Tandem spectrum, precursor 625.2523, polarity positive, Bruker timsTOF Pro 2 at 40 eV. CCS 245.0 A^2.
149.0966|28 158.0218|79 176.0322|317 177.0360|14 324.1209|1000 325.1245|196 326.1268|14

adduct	[2M+Na]+
formula	C17H19NO4
fragments	324.1209 C17H19NNaO4+; 176.0322 C7H7NNaO3+; 158.0218 C7H5NNaO2+
smiles	C(=O)(OCC(C)c1ccc(OC)cc1)c1ccc(C)[nH]c1=O
